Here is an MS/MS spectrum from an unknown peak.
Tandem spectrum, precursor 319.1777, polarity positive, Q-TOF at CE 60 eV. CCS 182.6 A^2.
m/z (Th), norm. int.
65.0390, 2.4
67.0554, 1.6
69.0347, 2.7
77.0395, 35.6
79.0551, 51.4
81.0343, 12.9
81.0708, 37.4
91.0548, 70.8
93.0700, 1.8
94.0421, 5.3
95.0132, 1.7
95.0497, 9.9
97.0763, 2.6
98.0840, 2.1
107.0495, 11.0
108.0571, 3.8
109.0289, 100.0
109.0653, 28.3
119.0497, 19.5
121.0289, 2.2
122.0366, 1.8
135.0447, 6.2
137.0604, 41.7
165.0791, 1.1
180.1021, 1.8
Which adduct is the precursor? [M+H]+
What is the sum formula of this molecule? C16H22N4O3
Canonical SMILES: Cc1nc(CN2CCN(C(=O)c3occc3C(C)C)CC2)no1
